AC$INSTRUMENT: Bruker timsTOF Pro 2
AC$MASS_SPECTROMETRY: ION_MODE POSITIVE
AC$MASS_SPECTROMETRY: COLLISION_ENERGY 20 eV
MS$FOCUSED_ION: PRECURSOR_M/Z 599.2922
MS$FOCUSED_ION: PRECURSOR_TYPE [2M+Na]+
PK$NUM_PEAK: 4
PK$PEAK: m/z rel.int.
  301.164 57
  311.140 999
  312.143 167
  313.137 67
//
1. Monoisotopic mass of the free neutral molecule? 288.1508
2. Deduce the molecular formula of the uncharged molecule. C13H24N2O3S
3. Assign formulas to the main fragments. 311.140 C13H24N2NaO3S+
